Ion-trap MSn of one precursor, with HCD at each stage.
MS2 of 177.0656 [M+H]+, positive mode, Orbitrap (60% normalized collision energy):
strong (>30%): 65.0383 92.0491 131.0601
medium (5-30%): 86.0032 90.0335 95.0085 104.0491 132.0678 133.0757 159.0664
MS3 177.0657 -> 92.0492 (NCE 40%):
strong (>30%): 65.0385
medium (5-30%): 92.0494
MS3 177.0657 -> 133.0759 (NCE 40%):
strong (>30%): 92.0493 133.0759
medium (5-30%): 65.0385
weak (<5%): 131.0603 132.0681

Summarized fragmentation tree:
C9H9N2O2+ -(CO2)-> C8H9N2+
{"formula": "C9H8N2O2", "smiles": "Cc1nc2ccc(C(=O)O)cc2[nH]1"}
